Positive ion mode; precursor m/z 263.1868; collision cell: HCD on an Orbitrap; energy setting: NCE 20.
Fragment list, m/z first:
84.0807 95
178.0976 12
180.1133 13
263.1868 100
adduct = [M+H]+
neutral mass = 262.1794
formula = C14H22N4O
fragments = 180.1133 C9H14N3O+, 178.0976 C9H12N3O+, 84.0807 C5H10N+
smiles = CC1(CNC(=O)c2cnn(C3CCCNC3)c2)CC1
